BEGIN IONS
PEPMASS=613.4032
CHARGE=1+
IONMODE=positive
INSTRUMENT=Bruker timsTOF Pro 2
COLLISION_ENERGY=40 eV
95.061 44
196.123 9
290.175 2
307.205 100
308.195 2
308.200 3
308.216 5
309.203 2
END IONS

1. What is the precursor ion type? [2M+H]+
2. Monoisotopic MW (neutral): 306.1968
3. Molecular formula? C15H23FN6
4. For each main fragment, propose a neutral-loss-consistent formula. 307.205 C15H24FN6+; 196.123 C10H15FN3+; 95.061 C5H7N2+
5. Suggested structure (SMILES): Cn1cncc1CNCC1CC(F)CN1Cc1ccnn1C
